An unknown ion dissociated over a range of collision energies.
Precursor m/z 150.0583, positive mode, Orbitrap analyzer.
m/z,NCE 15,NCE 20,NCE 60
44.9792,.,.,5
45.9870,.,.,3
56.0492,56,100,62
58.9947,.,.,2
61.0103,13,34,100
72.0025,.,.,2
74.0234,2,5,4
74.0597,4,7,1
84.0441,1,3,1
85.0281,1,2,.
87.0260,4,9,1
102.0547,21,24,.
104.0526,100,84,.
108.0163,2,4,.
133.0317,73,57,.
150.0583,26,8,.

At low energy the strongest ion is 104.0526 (C4H10NS+), but at high energy 61.0103 (C2H5S+) outgrows it.
Adduct: [M+H]+
Fragments: 133.0317 C5H9O2S+, 104.0526 C4H10NS+, 102.0547 C4H8NO2+, 61.0103 C2H5S+, 56.0492 C3H6N+
Formula: C5H11NO2S
Class: Carboxylic acids and derivatives / Amino acids, peptides, and analogues
Smiles: CSCCC(N)C(=O)O
Name: methionine
Reported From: Caenorhabditis elegans, Homo sapiens, Escherichia coli, Saccharomyces cerevisiae and 18 more
